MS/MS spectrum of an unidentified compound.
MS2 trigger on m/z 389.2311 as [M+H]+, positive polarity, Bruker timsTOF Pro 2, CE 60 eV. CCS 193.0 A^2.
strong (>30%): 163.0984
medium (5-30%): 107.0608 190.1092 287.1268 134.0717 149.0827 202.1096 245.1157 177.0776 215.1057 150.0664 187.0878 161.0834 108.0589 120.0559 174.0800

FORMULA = C19H28N6O3
SMILES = COCCn1c(=O)c2c(nc(-n3nc(C)cc3C)n2CCC(C)C)n(C)c1=O
